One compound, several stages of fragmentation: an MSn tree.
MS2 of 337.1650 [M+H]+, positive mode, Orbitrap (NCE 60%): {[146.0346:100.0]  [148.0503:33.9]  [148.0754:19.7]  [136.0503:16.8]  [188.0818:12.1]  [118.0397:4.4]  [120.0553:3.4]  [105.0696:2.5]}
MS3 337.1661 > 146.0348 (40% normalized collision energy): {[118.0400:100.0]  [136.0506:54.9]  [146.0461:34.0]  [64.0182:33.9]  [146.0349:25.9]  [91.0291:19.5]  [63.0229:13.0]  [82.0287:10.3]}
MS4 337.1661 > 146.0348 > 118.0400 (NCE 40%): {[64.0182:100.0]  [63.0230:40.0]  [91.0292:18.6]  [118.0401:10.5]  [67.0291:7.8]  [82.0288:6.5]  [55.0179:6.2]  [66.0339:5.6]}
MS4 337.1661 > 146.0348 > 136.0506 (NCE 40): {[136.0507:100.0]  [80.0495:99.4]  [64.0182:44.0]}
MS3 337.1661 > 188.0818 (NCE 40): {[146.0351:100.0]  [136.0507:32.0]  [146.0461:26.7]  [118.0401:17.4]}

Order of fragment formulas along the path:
C19H21N4O2+ -(C12H17NO)-> C7H4N3O+ -(CO)-> C6H4N3+
C19H21N4O2+ -(C9H11NO)-> C10H10N3O+
Best-fit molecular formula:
C19H20N4O2
Structure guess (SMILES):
CC(C)n1ncc2cc(C(=O)N3CCc4ccc(O)cc4C3)cnc21
